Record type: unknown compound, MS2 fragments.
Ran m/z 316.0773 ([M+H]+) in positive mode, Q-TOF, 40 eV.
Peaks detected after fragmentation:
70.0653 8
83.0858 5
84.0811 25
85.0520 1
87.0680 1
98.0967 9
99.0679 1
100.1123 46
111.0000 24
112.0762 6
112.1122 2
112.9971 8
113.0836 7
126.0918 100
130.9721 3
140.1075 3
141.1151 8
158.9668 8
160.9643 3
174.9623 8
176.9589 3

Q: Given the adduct [M+H]+, what is the neutral mass? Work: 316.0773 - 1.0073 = 315.0700 Da.
Got 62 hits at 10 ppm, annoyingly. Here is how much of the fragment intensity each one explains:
C14H18ClNO3S +1.4 ppm, 95%
C10H19FNO5PS -1.7 ppm, 96%
C13H18NO4PS +1.9 ppm, 95%
No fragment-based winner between C14H18ClNO3S and C10H19FNO5PS; C14H18ClNO3S is assigned (+1.4 ppm, RDBE 6).
Explained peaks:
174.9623 C6H4ClO2S+, loss of C8H15NO
158.9668 C6H4ClOS+, loss of C8H15NO2
126.0918 C7H12NO+, loss of C7H7ClO2S
111.0000 C6H4Cl+, loss of C8H15NO3S
100.1123 C6H14N+, loss of C8H5ClO3S
98.0967 C6H12N+, loss of C8H7ClO3S
84.0811 C5H10N+, loss of C9H9ClO3S; tetrahydropyridinium (piperidine type)
It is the C14H18ClNO3S compound drawn as CC1CCCN(C(=O)CS(=O)(=O)c2cccc(Cl)c2)C1.
